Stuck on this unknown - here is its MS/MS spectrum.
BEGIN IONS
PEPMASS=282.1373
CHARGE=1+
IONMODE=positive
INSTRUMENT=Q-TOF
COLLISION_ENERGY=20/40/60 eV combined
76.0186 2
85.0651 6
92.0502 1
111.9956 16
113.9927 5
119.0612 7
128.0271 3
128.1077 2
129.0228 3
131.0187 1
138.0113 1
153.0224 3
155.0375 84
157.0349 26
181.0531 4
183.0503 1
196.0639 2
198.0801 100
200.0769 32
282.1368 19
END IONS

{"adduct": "[M+H]+", "formula": "C14H20ClN3O", "smiles": "CCCCC(=O)N1CCN(c2ccc(Cl)cn2)CC1"}
